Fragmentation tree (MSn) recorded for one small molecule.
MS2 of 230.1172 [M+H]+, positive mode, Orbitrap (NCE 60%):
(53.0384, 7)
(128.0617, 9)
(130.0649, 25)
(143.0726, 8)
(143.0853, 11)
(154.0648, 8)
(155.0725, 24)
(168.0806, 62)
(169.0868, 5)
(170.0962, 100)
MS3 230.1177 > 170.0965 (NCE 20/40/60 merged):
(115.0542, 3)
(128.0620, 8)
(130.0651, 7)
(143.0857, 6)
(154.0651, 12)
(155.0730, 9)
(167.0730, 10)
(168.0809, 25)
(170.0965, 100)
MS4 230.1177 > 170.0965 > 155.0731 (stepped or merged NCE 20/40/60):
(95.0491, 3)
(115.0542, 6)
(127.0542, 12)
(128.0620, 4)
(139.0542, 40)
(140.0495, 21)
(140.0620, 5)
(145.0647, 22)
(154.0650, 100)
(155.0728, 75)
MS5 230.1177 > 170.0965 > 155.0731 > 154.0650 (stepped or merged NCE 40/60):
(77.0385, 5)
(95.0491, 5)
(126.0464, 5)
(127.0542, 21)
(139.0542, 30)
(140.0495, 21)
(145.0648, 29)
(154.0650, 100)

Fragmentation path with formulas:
C14H16NO2+ -(C2H4O2)-> C12H12N+ -(CH3)-> C11H9N+ -(H)-> C11H8N+
Anyone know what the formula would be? C14H15NO2. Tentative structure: O=C(O)CC1CCCc2c1[nH]c1ccccc21.
